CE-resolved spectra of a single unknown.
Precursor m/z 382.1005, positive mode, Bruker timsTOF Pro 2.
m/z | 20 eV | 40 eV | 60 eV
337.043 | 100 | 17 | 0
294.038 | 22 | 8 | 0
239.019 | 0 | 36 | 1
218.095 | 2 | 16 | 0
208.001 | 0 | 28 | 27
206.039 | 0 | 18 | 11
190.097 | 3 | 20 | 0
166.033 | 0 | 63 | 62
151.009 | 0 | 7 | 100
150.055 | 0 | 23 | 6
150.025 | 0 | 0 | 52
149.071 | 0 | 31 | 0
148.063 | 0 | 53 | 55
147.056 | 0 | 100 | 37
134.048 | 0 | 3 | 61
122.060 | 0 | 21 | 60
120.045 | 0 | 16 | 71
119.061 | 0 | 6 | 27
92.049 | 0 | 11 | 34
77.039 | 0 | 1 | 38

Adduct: [M+H]+
Fragments: 337.043 C13H13N4O3S2+; 294.038 C12H12N3O2S2+; 208.001 C8H6N3S2+; 206.039 C9H8N3OS+; 122.060 C7H8NO+; 120.045 C7H6NO+; 92.049 C6H6N+; 77.039 C6H5+
Formula: C15H19N5O3S2
Smiles: CCNC(=O)NC(=O)C(C)Sc1nnc(Nc2ccccc2OC)s1
